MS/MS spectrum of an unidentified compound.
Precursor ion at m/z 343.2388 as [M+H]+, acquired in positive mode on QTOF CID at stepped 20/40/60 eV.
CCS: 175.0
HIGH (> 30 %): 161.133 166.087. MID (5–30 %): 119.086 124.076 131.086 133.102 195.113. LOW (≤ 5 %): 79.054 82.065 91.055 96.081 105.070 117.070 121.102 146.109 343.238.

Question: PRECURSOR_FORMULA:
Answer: C21H31N2O2+
Question: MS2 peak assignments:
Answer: 195.113 C10H15N2O2+; 166.087 C9H12NO2+; 161.133 C12H17+; 146.109 C11H14+; 133.102 C10H13+; 131.086 C10H11+; 124.076 C7H10NO+; 82.065 C5H8N+
Question: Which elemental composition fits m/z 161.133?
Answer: C12H17+
Question: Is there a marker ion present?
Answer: 91.055 = benzyl/tropylium
Question: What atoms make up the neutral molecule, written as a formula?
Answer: C21H30N2O2
Question: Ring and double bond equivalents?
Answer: 8
Question: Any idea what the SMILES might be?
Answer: Cc1noc(C)c1C(C)CC(=O)NCc1c(C)c(C)c(C)c(C)c1C
Question: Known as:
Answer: 3-(3,5-dimethyl-1,2-oxazol-4-yl)-N-[(2,3,4,5,6-pentamethylphenyl)methyl]butanamide
